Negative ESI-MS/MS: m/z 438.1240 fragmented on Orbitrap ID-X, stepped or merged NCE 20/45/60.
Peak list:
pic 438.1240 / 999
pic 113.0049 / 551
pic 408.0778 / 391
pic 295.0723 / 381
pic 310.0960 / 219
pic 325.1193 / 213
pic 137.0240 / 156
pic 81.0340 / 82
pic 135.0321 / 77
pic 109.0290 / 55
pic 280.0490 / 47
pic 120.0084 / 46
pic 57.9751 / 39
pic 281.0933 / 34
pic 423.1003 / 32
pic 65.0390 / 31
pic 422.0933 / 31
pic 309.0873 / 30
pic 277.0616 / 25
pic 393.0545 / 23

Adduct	[M-H]-
Formula	C21H21N5O4S
Smiles	COc1cc(C(=O)Nc2ccc(-c3nn4c(C)nnc4s3)cc2C)cc(OC)c1OC
